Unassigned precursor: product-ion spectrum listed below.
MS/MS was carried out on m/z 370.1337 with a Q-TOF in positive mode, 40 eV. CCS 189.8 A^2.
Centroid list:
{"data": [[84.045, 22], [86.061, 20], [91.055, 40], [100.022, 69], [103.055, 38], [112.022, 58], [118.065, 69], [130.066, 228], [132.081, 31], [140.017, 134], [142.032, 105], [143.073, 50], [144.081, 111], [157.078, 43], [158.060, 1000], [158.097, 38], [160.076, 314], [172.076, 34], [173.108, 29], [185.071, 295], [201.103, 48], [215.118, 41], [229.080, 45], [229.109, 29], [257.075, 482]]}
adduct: [M+H]+
neutral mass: 369.1259
precursor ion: C18H20N5O2S+
fragments: 142.032 C6H8NOS+; 140.017 C6H6NOS+; 112.022 C5H6NS+; 100.022 C4H6NS+; 91.055 C7H7+
formula: C18H19N5O2S
rdbe: 12
groups: amide; benzene ring; morpholine; thiazole
smiles: c1cc(C)ccc1-n1cc(C(=O)N2CCOCC2c2nc(C)cs2)nn1
name: 3-(4-methyl-1,3-thiazol-2-yl)-4-[1-(4-methylphenyl)-1H-1,2,3-triazole-4-carbonyl]morpholine
